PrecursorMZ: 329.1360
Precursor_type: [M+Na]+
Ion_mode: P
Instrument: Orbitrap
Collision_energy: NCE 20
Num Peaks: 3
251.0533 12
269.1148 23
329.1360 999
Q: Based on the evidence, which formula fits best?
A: C17H22O5
Q: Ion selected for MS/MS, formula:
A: C17H22NaO5+
Q: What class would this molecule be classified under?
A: Prenol lipids / Terpene lactones
Q: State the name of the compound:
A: Perymeniolide
Q: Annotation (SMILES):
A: C=C1C(=O)OC2C=C(COC(C)=O)CCC=C(CO)CCC12
Q: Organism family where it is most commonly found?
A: Asteraceae
